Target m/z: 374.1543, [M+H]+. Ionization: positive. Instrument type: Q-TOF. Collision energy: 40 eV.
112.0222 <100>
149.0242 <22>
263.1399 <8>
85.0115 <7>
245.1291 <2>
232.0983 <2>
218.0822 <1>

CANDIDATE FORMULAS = C19H21ClFN5 (+0.2 ppm), C19H23N3O3S (+2.7 ppm), C13H24N7O2PS (+5.5 ppm); 84 CHNOPSFCl formulas within 10 ppm
FORMULA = C19H23N3O3S
PRECURSOR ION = C19H24N3O3S+
SMILES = n1csc(CN(C)CC2CCN(C(=O)c3cccc(C(=O)O)c3)C2)c1C
